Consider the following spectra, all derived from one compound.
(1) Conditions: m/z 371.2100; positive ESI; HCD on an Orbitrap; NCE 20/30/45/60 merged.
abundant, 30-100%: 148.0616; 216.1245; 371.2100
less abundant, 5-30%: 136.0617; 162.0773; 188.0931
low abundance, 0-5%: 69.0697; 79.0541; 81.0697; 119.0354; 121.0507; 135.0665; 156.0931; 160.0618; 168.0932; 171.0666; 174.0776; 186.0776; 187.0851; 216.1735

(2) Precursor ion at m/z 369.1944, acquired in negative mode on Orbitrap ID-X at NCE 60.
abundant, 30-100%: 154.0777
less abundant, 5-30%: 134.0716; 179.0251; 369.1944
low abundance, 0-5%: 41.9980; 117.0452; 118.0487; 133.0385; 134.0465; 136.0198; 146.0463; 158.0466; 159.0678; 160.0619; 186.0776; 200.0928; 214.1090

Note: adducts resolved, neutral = 370.2027 from 371.2100 as [M+H]+, 370.2017 from 369.1944 as [M-H]-.
- Molecular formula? C18H23FN8
- Assign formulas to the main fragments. from the [M+H]+ precursor, 216.1245 C11H14N5+; 188.0931 C9H10N5+; 162.0773 C7H8N5+; 148.0616 C6H6N5+; 136.0617 C5H6N5+
- Annotation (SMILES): CCc1ncnc(N(C)CC2CCN(c3ncnc4nc[nH]c34)CC2)c1F
- Assigned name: 6-ethyl-5-fluoro-N-methyl-N-{[1-(9H-purin-6-yl)piperidin-4-yl]methyl}pyrimidin-4-amine
